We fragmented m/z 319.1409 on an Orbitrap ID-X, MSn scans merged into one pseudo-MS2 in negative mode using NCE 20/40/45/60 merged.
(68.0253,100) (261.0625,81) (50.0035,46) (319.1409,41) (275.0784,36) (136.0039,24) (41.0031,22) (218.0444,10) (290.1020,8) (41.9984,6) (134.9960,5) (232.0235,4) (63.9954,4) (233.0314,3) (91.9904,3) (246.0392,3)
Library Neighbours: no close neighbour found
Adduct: [M-H]-
Neutral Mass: 320.1485
Formula: C15H20N4O4
Fragments: 290.1020 C13H14N4O4-, 275.0784 C12H11N4O4-, 261.0625 C11H9N4O4-, 68.0253 C2H2N3-, 41.9984 CNO-
Diagnostic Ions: 41.9984 = cyanate
Smiles: CCOc1cc(C(=O)Nn2cnnc2)cc(OCC)c1OCC
